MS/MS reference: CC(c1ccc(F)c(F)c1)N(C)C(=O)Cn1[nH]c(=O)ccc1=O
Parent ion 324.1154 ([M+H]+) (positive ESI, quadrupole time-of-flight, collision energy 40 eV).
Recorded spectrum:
80.014 29
91.054 3
97.041 2
101.037 9
101.041 3
113.033 17
113.040 3
121.044 18
125.035 85
141.052 100
153.030 35
CCS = 173.2
